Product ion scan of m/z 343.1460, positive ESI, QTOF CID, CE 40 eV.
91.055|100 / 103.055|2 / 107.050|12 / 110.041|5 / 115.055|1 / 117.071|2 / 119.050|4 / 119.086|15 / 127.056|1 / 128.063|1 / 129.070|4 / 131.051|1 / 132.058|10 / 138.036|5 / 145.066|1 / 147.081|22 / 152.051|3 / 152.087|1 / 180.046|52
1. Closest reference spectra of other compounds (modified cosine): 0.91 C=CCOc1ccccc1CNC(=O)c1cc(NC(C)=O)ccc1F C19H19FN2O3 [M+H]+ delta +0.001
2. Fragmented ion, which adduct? [M+H]+
3. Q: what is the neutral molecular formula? C19H19FN2O3
4. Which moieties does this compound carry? amide; benzene ring; aryl fluoride
5. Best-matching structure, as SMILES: c1(NC(C)=O)cc(C(=O)NCc2ccccc2OCC=C)ccc1F
